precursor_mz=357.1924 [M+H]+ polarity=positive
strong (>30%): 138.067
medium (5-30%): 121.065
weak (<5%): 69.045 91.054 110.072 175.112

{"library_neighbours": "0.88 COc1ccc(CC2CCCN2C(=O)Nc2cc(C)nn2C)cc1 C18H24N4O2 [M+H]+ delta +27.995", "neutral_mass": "356.1848", "formula": "C19H24N4O3", "rdbe": "10", "groups": "amide; methoxy; benzene ring; pyrazole", "smiles": "C1CC1C(Cc1cccc(OC)c1)NC(=O)C(=O)Nc1cc(C)nn1C", "instrument": "Bruker timsTOF Pro 2", "collision_energy": "40 eV", "ccs": "193.2"}
